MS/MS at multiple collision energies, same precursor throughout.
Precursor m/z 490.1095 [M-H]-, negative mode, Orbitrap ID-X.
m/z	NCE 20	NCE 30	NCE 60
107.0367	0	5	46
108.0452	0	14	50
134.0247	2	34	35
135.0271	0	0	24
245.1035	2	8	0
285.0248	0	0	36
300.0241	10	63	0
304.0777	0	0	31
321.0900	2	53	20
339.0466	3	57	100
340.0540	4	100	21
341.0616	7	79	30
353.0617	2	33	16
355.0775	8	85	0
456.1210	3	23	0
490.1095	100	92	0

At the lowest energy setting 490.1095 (C25H21ClN5O2S-) is the base peak; at the highest, 339.0466 (C17H12ClN4S-) is.
Question: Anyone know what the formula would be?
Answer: C25H22ClN5O2S
Question: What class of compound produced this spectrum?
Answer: Thienodiazepines
Question: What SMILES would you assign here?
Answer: Cc1sc2c(c1C)C(c1ccc(Cl)cc1)=NC(CC(=O)Nc1ccc(O)cc1)c1nnc(C)n1-2
Question: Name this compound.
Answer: birabresib
